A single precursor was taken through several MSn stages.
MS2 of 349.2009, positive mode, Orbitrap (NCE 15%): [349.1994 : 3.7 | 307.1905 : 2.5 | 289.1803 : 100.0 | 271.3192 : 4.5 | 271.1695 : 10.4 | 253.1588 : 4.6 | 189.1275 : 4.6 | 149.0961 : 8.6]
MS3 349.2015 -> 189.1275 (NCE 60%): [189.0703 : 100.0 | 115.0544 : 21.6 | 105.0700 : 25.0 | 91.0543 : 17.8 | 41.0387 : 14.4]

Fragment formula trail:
C20H29O5+ -(C7H12O4)-> C13H17O+
{"adduct": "[M+H]+", "formula": "C20H28O5", "class": "Lipids and lipid-like molecules > Fatty Acyls > Eicosanoids", "name": "2(3H)-Furanone, 5-[4-[1-(acetyloxy)-4-oxo-5-[(2Z)-2-penten-1-yl]-2-cyclopenten-1-yl]butyl]dihydro-", "smiles": "CCC=CCC1C(=O)C=CC1(CCCCC1CCC(=O)O1)OC(C)=O"}
